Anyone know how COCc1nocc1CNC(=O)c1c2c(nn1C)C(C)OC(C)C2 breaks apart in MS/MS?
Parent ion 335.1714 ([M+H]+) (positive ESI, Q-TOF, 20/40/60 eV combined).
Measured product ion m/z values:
121.0769 (17, C7H9N2+), 123.0923 (5, C7H11N2+), 149.0720 (37, C8H9N2O+), 175.0877 (11, C10H11N2O+), 193.0982 (28, C10H13N2O2+), 210.1246 (5, C10H16N3O2+), 317.1616 (14, C16H21N4O3+), 335.1722 (100, C16H23N4O4+)
